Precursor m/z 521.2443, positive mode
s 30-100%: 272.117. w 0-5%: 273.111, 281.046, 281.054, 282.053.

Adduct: [2M+Na]+
Formula: C13H16FN3O
Instrument: Bruker timsTOF Pro 2
Collision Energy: 20 eV
Ccs: 209.3
